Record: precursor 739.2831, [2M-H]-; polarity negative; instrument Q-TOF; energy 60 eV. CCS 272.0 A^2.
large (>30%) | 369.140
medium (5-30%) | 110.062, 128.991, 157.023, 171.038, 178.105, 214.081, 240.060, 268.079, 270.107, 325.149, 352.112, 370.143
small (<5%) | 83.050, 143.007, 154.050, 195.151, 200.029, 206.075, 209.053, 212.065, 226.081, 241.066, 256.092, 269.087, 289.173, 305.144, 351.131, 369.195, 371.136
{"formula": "C18H24ClFN2O3", "precursor_ion": "C36H47Cl2F2N4O6-", "fragments": "352.112 C18H20ClFNO3-; 270.107 C14H18ClFNO-; 214.081 C11H14ClFN-; 157.023 C8H7ClF-; 128.991 C6H3ClF-; 110.062 C6H8NO-", "smiles": "CC(C)CN(Cc1ccc(F)c(Cl)c1)C(=O)C1CCC(C(=O)O)NC1"}
